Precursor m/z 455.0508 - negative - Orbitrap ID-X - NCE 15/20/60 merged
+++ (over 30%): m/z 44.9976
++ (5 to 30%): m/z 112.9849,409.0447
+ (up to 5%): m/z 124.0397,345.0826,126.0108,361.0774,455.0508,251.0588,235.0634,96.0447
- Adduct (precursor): [M+HCOO]-
- Candidate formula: C18H19ClN2O3S2
- Which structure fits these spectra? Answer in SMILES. O=C1CN(CCc2cccs2)C2CS(=O)(=O)CC2N1c1ccc(Cl)cc1
